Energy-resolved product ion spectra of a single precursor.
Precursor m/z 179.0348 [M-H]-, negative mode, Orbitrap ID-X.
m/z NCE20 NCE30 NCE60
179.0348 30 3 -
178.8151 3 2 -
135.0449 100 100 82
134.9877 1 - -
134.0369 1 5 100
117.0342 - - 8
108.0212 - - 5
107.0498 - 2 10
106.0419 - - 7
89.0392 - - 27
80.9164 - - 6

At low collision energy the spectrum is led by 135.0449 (C8H7O2-); at high energy, 134.0369 (C8H6O2-) takes over.
Q: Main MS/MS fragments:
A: 135.0449 C8H7O2-, 134.0369 C8H6O2-, 107.0498 C7H7O-, 89.0392 C7H5-
Q: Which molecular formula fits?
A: C9H8O4
Q: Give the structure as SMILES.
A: O=C(O)C=Cc1ccc(O)c(O)c1
Q: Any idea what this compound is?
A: caffeic acid
